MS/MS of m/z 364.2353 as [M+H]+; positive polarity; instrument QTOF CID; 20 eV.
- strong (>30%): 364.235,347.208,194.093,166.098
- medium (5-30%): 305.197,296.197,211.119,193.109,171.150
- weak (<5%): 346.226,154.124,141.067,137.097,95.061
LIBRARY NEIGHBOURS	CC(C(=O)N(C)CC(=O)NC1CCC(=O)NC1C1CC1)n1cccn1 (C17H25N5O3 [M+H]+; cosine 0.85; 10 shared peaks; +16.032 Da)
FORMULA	C18H29N5O3
FRAGMENTS	347.208 C18H27N4O3+; 194.093 C9H12N3O2+; 166.098 C8H12N3O+
SMILES	C1CCCCC1C(CC(N)=O)NC(=O)CN(C)C(=O)C(C)n1cccn1
